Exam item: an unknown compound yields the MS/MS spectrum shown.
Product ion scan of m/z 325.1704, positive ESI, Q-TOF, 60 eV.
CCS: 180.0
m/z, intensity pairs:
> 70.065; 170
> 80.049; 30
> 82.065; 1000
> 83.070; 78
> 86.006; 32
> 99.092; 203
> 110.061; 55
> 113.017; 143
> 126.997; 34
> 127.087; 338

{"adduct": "[M+H]+", "formula": "C15H24N4O2S", "smiles": "CCC(C)(C)NC(=O)CN1CCCC1C(=O)Nc1nccs1"}
